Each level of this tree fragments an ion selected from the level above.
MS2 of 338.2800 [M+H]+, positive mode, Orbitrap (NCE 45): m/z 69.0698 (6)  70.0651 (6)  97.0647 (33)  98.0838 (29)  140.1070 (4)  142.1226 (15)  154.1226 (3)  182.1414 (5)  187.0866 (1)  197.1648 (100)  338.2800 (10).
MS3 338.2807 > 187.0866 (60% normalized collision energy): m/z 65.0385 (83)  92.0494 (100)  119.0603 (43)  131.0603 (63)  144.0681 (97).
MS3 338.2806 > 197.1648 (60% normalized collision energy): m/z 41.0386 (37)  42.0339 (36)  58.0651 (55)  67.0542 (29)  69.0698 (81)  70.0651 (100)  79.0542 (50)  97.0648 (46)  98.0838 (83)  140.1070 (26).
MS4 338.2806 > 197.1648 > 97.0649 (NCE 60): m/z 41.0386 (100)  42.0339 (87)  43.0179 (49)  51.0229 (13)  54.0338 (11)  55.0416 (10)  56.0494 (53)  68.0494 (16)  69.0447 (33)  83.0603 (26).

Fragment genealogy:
C19H36N3O2+ -(C8H15NO)-> C11H21N2O+ -(C5H12N2)-> C6H9O+
Question: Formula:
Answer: C19H35N3O2
Question: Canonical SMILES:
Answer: CC1CCCC(NC(=O)CN2CCN(CCC3CCOC3)CC2)C1
